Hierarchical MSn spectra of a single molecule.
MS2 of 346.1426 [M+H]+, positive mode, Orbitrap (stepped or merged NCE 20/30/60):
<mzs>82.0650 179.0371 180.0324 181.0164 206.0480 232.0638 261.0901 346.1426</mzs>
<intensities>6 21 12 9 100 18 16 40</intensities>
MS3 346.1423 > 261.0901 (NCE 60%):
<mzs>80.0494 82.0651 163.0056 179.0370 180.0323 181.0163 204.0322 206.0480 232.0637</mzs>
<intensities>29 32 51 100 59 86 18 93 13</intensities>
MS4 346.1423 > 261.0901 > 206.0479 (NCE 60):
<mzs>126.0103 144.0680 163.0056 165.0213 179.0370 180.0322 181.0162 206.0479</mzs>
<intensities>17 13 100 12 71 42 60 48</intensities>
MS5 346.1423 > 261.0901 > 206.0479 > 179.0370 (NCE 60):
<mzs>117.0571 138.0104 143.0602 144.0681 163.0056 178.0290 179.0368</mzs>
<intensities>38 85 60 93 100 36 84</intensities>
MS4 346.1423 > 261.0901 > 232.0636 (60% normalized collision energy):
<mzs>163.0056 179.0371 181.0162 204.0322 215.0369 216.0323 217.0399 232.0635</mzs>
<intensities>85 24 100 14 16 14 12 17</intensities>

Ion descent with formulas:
C17H21ClN5O+ -(C4H7NO)-> C13H14ClN4+ -(C3H5N)-> C10H9ClN3+ -(CHN)-> C9H8ClN2+
C17H21ClN5O+ -(C4H7NO)-> C13H14ClN4+ -(CH3N)-> C12H11ClN3+
- Based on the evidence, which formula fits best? C17H20ClN5O
- Predicted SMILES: O=C(CN1CCN(c2ccc3cc(Cl)cnc3n2)CC1)NC1CC1
- Best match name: 2-[4-(6-chloro-1,8-naphthyridin-2-yl)piperazin-1-yl]-N-cyclopropylacetamide
